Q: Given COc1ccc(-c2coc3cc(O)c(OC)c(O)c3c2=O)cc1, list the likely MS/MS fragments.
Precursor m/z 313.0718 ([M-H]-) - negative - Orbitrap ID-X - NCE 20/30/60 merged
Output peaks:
93.0337: 2
143.0495: 2
155.0491: 2
160.9873: 2
161.9950: 4
183.0440: 4
199.0389: 6
211.0390: 8
227.0339: 19
237.0182: 3
239.0337: 10
255.0287: 19
282.0155: 2
283.0238: 21
298.0479: 100
313.0708: 87
